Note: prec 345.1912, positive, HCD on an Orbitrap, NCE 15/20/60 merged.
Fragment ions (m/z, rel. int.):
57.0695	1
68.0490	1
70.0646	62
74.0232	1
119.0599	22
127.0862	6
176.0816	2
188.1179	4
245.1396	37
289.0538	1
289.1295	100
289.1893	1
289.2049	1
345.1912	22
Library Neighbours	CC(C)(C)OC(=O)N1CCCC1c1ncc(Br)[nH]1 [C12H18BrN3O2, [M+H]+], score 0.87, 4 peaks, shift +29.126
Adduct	[M+H]+
Candidate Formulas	C18H27ClF2N2 (+2.4 ppm), C18H24N4O3 (-2.7 ppm), C11H29FN6OS2 (+3.2 ppm), C16H23F3N4O (+4.4 ppm); 23 CHNOPSFCl formulas within 5 ppm
Formula	C18H24N4O3
Fragments	289.1295 C14H17N4O3+, 245.1396 C13H17N4O+, 70.0646 C4H8N+
Diagnostic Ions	70.0646 = pyrrolinium (proline/pyrrolidine immonium)
Rdbe	9
Smiles	CC(C)(C)OC(=O)NCC(=O)N1CCC(n2cnc3ccccc32)C1
